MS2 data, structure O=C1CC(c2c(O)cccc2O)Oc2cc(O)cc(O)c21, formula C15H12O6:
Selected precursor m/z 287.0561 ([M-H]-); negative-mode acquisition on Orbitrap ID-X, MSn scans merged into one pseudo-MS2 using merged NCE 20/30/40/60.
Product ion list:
M/Z | height | Ion
41.003 | 360 | C2HO-
57.034 | 1000 | C3H5O-
67.019 | 26 | 
77.040 | 23 | C6H5-
83.014 | 37 | 
125.024 | 979 | C6H5O3-
133.029 | 199 | C8H5O2-
135.045 | 41 | C8H7O2-
161.024 | 697 | C9H5O3-
177.019 | 33 | C9H5O4-
287.055 | 79 | C15H11O6-
